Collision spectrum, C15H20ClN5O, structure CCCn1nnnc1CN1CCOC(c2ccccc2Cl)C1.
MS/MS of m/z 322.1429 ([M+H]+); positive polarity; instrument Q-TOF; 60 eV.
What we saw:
m/e,RA,annotation
77.040,12,C6H5+
103.055,54,C8H7+
115.055,18,C9H7+
116.062,11,C9H8+
117.063,29,
125.016,100,C7H6Cl+
128.062,13,C10H8+
130.066,94,C9H8N+
139.032,13,C8H8Cl+
144.081,56,C10H10N+
151.023,17,
180.058,25,C10H11ClN+
